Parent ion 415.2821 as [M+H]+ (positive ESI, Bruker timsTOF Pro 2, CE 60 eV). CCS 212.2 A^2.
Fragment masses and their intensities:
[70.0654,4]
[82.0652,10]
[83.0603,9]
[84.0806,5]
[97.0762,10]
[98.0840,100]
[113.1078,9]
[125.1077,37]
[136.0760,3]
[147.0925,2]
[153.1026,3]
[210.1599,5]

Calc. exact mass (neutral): 414.2743. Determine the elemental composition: C22H34N6O2. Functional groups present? amide, tertiary amine, aniline nitrogen, pyridine, piperazine. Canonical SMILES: CC(C(=O)NC1CC1)N1CCN(CCC(=O)N2CCN(c3ccccn3)CC2)CC1. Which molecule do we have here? N-cyclopropyl-2-(4-{3-oxo-3-[4-(pyridin-2-yl)piperazin-1-yl]propyl}piperazin-1-yl)propanamide.
